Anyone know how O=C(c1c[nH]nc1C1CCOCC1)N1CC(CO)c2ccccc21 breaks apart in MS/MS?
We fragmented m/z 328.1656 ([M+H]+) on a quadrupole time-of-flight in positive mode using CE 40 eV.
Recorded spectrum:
  179.0821;12 C9H11N2O2+
  161.0715;30 C9H9N2O+
  151.0874;17 C8H11N2O+
  150.0916;10 C9H12NO+
  149.0712;10 C8H9N2O+
  135.0557;12 C7H7N2O+
  133.0765;100 C8H9N2+
  132.0799;35 C9H10N+
  130.0654;9 C9H8N+
  121.0766;8 C7H9N2+
  106.0655;24 C7H8N+
Ion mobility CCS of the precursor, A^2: 173.5
